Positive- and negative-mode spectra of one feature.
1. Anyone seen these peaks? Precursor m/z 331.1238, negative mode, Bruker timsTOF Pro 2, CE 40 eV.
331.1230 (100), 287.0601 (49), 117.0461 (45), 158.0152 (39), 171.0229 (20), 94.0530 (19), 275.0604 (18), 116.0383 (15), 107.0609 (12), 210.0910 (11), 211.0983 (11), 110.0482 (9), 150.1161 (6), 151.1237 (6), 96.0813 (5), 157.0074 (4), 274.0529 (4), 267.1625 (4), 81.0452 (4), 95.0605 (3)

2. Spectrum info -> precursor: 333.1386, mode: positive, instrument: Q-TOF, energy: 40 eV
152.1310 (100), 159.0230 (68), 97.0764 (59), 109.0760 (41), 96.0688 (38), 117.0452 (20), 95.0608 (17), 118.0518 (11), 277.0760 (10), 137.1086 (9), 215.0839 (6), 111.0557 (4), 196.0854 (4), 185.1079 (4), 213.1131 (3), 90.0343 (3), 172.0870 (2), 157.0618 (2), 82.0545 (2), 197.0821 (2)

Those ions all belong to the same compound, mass 332.1311 from 331.1238 as [M-H]-; 332.1313 from 333.1386 as [M+H]+.
- Give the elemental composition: C16H20N4O2S
- Top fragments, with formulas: from the [M+H]+ precursor, 152.1310 C9H16N2+; 117.0452 C7H5N2+; 109.0760 C6H9N2+; 97.0764 C5H9N2+; 96.0688 C5H8N2+
- Proposed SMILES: C(C(C)C)n1nc(C)c(S(=O)(=O)Nc2ccccc2C#N)c1C
